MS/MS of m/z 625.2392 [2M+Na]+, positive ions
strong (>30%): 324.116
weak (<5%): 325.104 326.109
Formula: C16H19N3OS
Instrument: Bruker timsTOF Pro 2
Collision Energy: 40 eV
Ccs: 232.6
